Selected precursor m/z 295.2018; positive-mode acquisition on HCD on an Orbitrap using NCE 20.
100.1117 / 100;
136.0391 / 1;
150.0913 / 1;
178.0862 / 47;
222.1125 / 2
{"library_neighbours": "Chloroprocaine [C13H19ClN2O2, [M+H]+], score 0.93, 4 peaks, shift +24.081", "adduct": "[M+H]+", "formula": "C16H26N2O3", "class": "Benzoic acids and derivatives", "smiles": "CCCOc1cc(N)ccc1C(=O)OCCN(CC)CC", "name": "Propoxycaine"}
